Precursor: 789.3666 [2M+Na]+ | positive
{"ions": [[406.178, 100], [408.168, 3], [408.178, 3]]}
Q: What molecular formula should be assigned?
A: C18H29N3O4S
Q: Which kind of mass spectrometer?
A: Bruker timsTOF Pro 2
Q: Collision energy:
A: 40 eV
Q: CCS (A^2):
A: 267.1
